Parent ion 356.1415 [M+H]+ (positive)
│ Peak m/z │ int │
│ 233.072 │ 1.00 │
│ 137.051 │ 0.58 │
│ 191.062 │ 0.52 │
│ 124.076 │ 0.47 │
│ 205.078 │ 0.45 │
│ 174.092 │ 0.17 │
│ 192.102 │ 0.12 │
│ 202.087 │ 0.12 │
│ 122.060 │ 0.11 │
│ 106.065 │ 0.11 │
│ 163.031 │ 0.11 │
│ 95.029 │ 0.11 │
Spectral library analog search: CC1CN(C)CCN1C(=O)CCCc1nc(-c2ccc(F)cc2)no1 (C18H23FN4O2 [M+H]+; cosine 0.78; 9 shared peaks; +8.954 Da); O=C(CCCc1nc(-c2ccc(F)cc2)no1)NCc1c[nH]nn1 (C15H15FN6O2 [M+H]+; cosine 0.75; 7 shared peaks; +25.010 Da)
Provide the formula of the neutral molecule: C19H18FN3O3
Q: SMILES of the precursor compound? Cc1ccc(NC(=O)CCCc2nc(-c3ccc(F)cc3)no2)c(O)c1
Instrument: Bruker timsTOF Pro 2
Energy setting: stepped 20/40/60 eV
CCS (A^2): 186.6
